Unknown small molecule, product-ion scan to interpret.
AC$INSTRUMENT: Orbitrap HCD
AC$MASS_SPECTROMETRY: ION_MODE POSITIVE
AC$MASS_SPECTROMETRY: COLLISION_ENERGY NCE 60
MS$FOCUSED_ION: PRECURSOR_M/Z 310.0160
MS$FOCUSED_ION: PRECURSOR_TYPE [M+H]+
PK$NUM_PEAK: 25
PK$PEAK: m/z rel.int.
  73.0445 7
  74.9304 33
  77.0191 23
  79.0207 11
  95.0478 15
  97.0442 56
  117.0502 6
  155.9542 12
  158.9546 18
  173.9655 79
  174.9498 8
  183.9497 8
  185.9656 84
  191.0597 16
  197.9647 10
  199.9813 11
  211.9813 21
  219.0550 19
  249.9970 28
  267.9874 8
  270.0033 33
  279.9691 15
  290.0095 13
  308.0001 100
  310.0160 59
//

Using [M+H]+, the arithmetic 310.0160 - 1.0073 gives 309.0087 Da for M.
The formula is C10H11BrF3N3 (-0.4 ppm, RDBE 5).
Can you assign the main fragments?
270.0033 C10H10BrFN3+, loss of F2H2
249.9970 C10H9BrN3+, loss of F3H3
185.9656 C5H5BrN3+, loss of C5H7F3
173.9655 C4H5BrN3+, loss of C6H7F3
97.0442 C6H6F+, loss of C4H6BrF2N3
The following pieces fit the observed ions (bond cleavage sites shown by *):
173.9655 *N(*)c1ncc(Br)cn1
Solution: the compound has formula C10H11BrF3N3 and SMILES N1(c2ncc(Br)cn2)CCC(C(F)(F)F)CC1.
